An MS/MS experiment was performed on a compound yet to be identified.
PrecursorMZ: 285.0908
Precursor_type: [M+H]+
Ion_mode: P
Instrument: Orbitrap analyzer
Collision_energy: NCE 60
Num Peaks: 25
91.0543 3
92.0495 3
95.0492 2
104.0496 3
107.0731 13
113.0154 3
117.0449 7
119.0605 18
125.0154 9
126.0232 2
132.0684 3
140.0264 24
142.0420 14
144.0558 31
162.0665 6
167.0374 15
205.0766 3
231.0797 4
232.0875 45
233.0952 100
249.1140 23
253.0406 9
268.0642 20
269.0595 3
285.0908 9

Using [M+H]+, the arithmetic 285.0908 - 1.0073 gives 284.0835 Da for M.
Exam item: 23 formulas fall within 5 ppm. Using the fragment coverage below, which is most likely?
C10H10F2N6O2 +0.7 ppm, 78%
C11H14FN4O2P -1.1 ppm, 85%
C15H13ClN4 +2.3 ppm, 84%
C13H9FN6O +4.7 ppm, 67%
Tie-break: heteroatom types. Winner C15H13ClN4 (+2.3 ppm, RDBE 11); runner-up C11H14FN4O2P needs more element kinds.
Given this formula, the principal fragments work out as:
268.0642 C15H11ClN3+, loss of ammonia (H3N)
249.1140 C15H13N4+, loss of hydrogen chloride (ClH)
233.0952 C15H11N3+, loss of ClH3N
232.0875 C15H10N3+, loss of ClH4N
144.0558 C8H6N3+, loss of C7H8ClN
142.0420 C7H9ClN+, loss of C8H5N3
140.0264 C7H7ClN+, loss of C8H7N3
125.0154 C7H6Cl+, loss of C8H8N4; chlorobenzyl
107.0731 C7H9N+, loss of C8H5ClN3
Putative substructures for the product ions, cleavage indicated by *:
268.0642 *c1nc(Nc2ccc(C)c(Cl)c2)nc2ccccc12
249.1140 *c1cc(Nc2nc(N)c3ccccc3n2)ccc1C
233.0952 *c1cc(Nc2nc(*)c3ccccc3n2)ccc1C
232.0875 *c1cc(Nc2nc(*)c3ccccc3n2)ccc1C
Pretty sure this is RPW-24, C15H13ClN4, SMILES c12ccccc1c(N)nc(Nc1ccc(C)c(Cl)c1)n2.
